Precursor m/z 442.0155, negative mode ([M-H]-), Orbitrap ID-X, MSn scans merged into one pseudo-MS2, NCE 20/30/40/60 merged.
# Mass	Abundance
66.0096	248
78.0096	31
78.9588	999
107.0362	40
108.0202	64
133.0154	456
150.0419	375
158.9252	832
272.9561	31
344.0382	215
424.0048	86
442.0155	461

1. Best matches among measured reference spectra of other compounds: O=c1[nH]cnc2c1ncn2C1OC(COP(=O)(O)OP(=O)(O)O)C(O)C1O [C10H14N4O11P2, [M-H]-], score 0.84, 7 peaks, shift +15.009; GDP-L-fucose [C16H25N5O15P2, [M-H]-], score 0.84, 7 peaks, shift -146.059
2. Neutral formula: C10H15N5O11P2
3. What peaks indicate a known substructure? 78.9588 = metaphosphate
4. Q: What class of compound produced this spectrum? Nucleosides, nucleotides, and analogues > Purine nucleotides > Purine ribonucleotides
5. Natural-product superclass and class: Carbohydrates / Nucleosides / Purine nucleos(t)ides
6. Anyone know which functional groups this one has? alcohol; phosphate; imidazole; pyrimidine
7. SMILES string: Nc1nc(=O)c2ncn(C3OC(COP(=O)(O)OP(=O)(O)O)C(O)C3O)c2[nH]1
8. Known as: Guanosine Diphosphate
